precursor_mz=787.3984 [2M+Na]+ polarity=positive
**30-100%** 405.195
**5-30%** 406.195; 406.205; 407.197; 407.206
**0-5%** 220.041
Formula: C23H27FN2O2
Instrument: Bruker timsTOF Pro 2
Collision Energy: 20 eV
Ccs: 276.9
